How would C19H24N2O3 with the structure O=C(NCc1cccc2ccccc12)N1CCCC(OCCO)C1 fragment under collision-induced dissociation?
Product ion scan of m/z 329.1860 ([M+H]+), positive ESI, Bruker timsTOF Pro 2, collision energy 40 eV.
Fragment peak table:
MZ|height|annotation
84.081|490|C5H10N+
110.061|23|C6H8NO+
115.055|49|
128.071|57|C6H10NO2+
141.070|999|C11H9+
146.118|30|C7H16NO2+
CCS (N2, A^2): 174.6
